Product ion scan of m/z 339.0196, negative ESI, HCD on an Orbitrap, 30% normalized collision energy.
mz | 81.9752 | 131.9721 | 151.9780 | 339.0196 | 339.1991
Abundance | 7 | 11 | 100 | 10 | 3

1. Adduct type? [M-H]-
2. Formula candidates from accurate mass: C13H16ClF2O2PS (+1.0 ppm), C10H6ClF5N6 (+1.8 ppm), C10H11F3N4O2S2 (-2.0 ppm), C16H9FN4S2 (+4.7 ppm); 66 CHNOPSFCl formulas within 5 ppm
3. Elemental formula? C10H11F3N4O2S2
4. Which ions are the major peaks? 151.9780 C4HF3NS-; 131.9721 C4F2NS-; 81.9752 C3NS-
5. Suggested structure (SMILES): Cc1cnn(C)c1S(=O)(=O)NCc1nc(C(F)(F)F)cs1
